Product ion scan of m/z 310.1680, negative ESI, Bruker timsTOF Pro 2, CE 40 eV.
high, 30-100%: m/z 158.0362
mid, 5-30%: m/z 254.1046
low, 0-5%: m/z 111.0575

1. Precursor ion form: [M-H]-
2. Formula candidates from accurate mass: C9H23ClFN9 (+1.2 ppm), C17H21N5O (+2.1 ppm), C14H31ClNO2P (-9.1 ppm), C10H26N5O4P (+9.8 ppm); 21 CHNOPSFCl formulas within 10 ppm
3. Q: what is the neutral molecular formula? C17H21N5O
4. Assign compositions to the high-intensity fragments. 254.1046 C13H12N5O-, 158.0362 C8H4N3O-
5. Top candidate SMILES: Cc1c(C(=O)Nc2nc3ccccc3n2C(C)(C)C)cnn1C
